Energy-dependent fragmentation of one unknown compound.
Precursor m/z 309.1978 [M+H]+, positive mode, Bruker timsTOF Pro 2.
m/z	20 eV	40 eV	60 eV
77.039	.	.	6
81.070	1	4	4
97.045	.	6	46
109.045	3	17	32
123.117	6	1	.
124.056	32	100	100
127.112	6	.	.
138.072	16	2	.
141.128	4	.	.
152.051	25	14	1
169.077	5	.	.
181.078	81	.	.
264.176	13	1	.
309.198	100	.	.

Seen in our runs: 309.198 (C17H26FN2O2+) tops the low-energy scan, 124.056 (C7H7FN+) tops the high-energy scan.
{"formula": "C17H25FN2O2", "smiles": "CC(C)(C)C1OCCC1CNC(C(N)=O)c1ccc(F)cc1"}
